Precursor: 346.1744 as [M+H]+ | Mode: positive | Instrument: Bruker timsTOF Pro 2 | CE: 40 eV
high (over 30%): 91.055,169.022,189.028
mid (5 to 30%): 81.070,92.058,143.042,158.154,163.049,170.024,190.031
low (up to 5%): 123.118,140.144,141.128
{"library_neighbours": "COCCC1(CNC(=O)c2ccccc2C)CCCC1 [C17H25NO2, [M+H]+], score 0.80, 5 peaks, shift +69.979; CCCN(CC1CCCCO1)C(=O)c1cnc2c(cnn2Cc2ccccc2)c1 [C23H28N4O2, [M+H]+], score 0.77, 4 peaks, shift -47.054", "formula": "C16H22F3N3O2", "smiles": "C(C)(C)CC1(CO)CCCN1C(=O)Nc1ccc(C(F)(F)F)nc1", "name": "2-(hydroxymethyl)-2-(2-methylpropyl)-N-[6-(trifluoromethyl)pyridin-3-yl]pyrrolidine-1-carboxamide"}
